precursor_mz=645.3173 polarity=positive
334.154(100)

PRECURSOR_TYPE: [2M+Na]+. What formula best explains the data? C18H21N3O2. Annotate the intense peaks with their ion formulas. 334.154 C18H21N3NaO2+. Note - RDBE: 10. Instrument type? Bruker timsTOF Pro 2. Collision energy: 60 eV. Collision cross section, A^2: 252.4.
